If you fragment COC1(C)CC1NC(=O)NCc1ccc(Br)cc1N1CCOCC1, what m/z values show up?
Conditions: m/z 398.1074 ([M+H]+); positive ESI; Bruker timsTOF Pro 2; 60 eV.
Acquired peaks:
strong (>30%): 254.018 226.023 224.007 197.992 146.096 144.082 132.082 131.074 130.066 118.066 117.058
medium (5-30%): 119.073
